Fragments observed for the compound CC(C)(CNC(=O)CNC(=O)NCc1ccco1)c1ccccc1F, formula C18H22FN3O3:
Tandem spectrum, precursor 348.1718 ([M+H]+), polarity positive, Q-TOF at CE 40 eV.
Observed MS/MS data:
75.056 : 2
81.034 : 37
101.035 : 3
109.045 : 100
123.060 : 7
151.092 : 36
168.119 : 36
203.106 : 5
225.140 : 11
271.166 : 7
289.178 : 6
301.177 : 6
